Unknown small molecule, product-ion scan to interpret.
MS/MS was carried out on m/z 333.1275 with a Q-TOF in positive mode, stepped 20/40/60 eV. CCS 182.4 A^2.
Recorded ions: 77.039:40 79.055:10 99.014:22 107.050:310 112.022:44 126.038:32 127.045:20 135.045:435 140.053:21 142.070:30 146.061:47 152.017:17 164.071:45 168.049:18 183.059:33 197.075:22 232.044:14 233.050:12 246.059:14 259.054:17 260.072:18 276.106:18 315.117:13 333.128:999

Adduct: [M+H]+
Formula: C17H20N2O3S
Rdbe: 9
Smiles: CN(Cc1ccc(C(=O)O)cc1)C(=O)c1scnc1C(C)(C)C
